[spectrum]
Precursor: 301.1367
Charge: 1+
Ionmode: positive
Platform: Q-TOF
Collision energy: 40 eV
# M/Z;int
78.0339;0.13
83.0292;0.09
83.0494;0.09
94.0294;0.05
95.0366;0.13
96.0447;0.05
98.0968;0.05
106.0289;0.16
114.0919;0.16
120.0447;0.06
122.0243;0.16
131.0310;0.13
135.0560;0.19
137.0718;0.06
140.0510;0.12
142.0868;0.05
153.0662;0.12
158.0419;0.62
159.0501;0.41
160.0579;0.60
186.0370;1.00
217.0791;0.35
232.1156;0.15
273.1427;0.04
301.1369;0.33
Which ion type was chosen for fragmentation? [M+H]+. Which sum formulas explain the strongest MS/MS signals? 217.0791 C9H11F2N2O2+; 186.0370 C8H6F2NO2+; 160.0579 C7H8F2NO+; 159.0501 C7H7F2NO+; 158.0419 C7H6F2NO+. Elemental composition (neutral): C14H18F2N2O3. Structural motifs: amide, pyridine. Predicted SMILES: CN(CC1CCCO1)C(=O)c1ccnc(OCC(F)F)c1.
